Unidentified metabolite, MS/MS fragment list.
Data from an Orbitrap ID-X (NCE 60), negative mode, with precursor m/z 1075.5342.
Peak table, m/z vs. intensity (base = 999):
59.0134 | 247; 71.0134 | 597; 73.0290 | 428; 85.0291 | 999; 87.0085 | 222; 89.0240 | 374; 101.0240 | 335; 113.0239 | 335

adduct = [M+HCOO]-
formula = C51H82O21
groups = alcohol; glycoside; steroid-type tetracycle
smiles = CC1CCC2(OC1)OC1CC3C4CC=C5CC(OC6OC(CO)C(OC7OC(C)C(OC8OC(C)C(O)C(O)C8O)C(O)C7O)C(O)C6OC6OC(C)C(O)C(O)C6O)CCC5(C)C4CCC3(C)C1(O)C2C
name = Chonglou Saponin VII
reported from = Paris polyphylla, Trachycarpus wagnerianus, Trachycarpus fortunei, Trillium erectum and 2 more
